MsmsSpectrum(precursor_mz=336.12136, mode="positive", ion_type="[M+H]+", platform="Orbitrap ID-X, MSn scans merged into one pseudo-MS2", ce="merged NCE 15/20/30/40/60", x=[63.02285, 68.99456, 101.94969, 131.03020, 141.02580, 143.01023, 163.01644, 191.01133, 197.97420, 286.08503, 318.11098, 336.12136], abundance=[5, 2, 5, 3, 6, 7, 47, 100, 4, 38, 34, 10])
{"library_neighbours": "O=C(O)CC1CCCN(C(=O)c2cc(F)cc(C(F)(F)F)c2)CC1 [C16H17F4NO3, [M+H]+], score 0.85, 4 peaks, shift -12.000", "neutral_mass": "335.1145", "formula": "C15H17F4NO3", "precursor_ion": "C15H18F4NO3+", "fragments": "318.11098 C15H16F4NO2+; 286.08503 C14H12F4NO+; 191.01133 C8H3F4O+; 163.01644 C7H3F4+; 143.01023 C7H2F3+", "smiles": "COCC1(O)CCN(C(=O)c2cc(C(F)(F)F)ccc2F)CC1"}
